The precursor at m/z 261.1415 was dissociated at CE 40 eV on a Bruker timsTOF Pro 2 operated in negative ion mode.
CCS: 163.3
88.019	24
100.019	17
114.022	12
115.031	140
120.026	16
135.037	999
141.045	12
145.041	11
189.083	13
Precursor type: [M-H]-. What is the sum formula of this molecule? C15H19FN2O. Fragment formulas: 135.037 C7H4FN2-. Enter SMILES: CC(C)C(O)C1(CNc2ccc(C#N)cc2F)CC1.
